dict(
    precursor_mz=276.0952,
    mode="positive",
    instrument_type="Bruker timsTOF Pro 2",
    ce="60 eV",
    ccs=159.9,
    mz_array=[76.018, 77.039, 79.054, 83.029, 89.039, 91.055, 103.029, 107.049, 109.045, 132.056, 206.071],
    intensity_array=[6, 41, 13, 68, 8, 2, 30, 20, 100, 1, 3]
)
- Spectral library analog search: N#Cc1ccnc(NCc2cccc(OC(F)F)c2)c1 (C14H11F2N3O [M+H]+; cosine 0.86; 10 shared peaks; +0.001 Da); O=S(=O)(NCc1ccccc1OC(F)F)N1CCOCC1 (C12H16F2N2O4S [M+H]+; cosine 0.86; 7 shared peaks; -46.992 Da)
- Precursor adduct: [M+H]+
- Formula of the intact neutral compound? C14H11F2N3O
- Total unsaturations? 10
- Key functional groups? nitrile, benzene ring, pyridine
- Resolved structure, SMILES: N#Cc1ccc(NCc2ccccc2OC(F)F)nc1
- Common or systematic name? 6-({[2-(difluoromethoxy)phenyl]methyl}amino)pyridine-3-carbonitrile
